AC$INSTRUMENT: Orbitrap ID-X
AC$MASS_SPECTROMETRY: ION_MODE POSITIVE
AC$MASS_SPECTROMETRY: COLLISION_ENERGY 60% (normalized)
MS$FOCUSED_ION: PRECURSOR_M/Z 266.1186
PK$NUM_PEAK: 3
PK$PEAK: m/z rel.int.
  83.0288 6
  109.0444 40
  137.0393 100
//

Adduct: [M+H]+
Formula: C14H16FNO3
Precursor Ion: C14H17FNO3+
Diagnostic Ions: 109.0444 = fluorobenzyl
Groups: carboxylic acid, amide, benzene ring, pyrrolidine, aryl fluoride
Smiles: Cc1ccc(C(=O)N2CCC(C)(C(=O)O)C2)c(F)c1
